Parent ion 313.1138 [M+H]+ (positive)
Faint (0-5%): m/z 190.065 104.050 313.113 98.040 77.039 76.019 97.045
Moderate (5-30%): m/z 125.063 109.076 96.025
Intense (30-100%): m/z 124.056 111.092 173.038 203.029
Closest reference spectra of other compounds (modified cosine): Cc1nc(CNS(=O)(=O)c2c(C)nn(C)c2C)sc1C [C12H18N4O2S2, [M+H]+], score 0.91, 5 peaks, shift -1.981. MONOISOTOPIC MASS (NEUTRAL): 312.1056. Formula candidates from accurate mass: C13H17FN4O2S (+2.9 ppm), C10H16ClF3N6 (-3.8 ppm), C6H17F4N6O2P (-6.9 ppm), C11H21ClN2O6 (-7.3 ppm), C11H25N2O2PS2 (-9.6 ppm); 50 CHNOPSFCl formulas within 10 ppm. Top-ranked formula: C13H17FN4O2S. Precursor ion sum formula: C13H18FN4O2S+. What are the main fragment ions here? 203.029 C7H8FN2O2S+, 173.038 C6H9N2O2S+, 124.056 C7H7FN+, 111.092 C6H11N2+, 109.076 C6H9N2+. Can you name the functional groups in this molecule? sulfonamide; pyridine; pyrazole; aryl fluoride. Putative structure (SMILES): Cc1nn(C)c(C)c1S(=O)(=O)NC(C)c1ncccc1F. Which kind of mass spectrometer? Bruker timsTOF Pro 2. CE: 20/40/60 eV combined. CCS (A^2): 167.7.
